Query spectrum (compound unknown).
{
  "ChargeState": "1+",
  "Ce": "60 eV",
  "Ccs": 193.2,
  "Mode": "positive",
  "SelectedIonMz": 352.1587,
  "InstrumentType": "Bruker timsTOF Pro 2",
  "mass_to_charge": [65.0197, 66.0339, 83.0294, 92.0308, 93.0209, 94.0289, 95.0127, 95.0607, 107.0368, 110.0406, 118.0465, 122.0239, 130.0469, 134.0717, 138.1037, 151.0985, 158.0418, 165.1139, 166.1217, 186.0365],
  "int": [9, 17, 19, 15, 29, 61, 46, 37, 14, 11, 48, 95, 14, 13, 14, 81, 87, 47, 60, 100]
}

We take [M+H]+, so the intact neutral weighs 352.1587 - 1.0073 = 351.1514 Da.
Of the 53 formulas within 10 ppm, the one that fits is C16H19F2N5O2 (+2.1 ppm, RDBE 9).
Major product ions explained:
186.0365 C8H6F2NO2+, loss of C8H14N4
165.1139 C8H13N4+, loss of C8H7F2NO2
158.0418 C7H6F2NO+, loss of C9H14N4O
122.0239 C6H4NO2+, loss of C10H16F2N4
94.0289 C5H4NO+, loss of C11H16F2N4O
On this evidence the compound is 6-(2,2-difluoroethoxy)-N-{[2-(dimethylamino)-6-methylpyrimidin-4-yl]methyl}pyridine-3-carboxamide (C16H19F2N5O2), SMILES Cc1cc(CNC(=O)c2ccc(OCC(F)F)nc2)nc(N(C)C)n1.
